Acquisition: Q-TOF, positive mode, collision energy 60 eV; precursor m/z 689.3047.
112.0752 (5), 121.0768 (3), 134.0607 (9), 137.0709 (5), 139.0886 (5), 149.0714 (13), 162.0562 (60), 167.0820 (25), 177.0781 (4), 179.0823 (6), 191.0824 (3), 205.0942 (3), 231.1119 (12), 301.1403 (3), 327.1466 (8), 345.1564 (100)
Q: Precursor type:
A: [2M+H]+
Q: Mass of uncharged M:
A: 344.1485
Q: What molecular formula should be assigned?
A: C17H20N4O4
Q: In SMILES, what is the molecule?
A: Cn1cc(OC2COCC2NC(=O)c2cc(C3CC3)[nH]c(=O)c2)cn1
